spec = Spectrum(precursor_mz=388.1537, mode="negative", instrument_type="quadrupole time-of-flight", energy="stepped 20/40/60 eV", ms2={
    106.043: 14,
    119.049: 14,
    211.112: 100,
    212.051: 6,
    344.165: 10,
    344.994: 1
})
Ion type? [M-H]-
Mass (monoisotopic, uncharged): 389.1627
Formula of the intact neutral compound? C24H23NO4
Structure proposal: Cc1cccc(COc2cccc(CC(=O)Nc3cccc(CC(=O)O)c3)c2)c1
